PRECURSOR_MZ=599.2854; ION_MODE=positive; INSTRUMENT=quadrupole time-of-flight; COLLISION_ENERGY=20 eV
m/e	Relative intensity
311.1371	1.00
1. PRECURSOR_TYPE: [2M+Na]+
2. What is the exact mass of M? 288.1474
3. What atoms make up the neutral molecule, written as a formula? C16H20N2O3
